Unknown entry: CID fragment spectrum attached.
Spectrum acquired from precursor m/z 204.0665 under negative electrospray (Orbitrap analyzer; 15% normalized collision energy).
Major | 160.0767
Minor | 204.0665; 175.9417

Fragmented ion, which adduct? [M-H]-. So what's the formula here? C11H11NO3. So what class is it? Benzene and substituted derivatives. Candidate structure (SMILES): c1ccccc1C1=NOC(CC(=O)O)C1. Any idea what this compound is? Zenuzolac.
